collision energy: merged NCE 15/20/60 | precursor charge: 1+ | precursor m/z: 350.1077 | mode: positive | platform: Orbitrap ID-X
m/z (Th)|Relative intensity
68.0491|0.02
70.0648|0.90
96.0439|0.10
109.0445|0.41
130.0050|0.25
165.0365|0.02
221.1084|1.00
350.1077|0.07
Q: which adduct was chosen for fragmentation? [M+H]+. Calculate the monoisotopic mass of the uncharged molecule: 349.0993. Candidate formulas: C13H18F2N3O4P (+0.4 ppm), C10H17ClFN9S (+1.2 ppm), C8H19ClF2N7O2P (+2.8 ppm), C11H25Cl2N3O3S (+3.0 ppm), C17H17ClFN3O2 (+3.1 ppm); 40 CHNOPSFCl formulas within 5 ppm. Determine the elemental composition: C17H17ClFN3O2. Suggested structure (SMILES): c1cc(CNC(=O)N2CCC(Oc3ccncc3Cl)C2)ccc1F.
